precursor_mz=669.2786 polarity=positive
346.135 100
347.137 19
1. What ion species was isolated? [2M+Na]+
2. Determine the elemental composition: C16H19F2N3O2
3. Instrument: Bruker timsTOF Pro 2
4. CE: 40 eV
5. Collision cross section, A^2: 245.4
